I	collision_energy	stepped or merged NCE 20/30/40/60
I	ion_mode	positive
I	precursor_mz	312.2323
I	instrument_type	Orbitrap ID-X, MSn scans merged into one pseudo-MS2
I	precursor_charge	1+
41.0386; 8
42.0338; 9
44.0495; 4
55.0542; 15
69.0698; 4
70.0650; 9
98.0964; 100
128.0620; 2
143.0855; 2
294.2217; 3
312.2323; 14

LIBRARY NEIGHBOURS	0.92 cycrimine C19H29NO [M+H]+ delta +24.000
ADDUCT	[M+H]+
NEUTRAL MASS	311.2249
FORMULA	C21H29NO
SMILES	OC(CCN1CCCCC1)(c1ccccc1)C1CC2C=CC1C2
NAME	biperiden
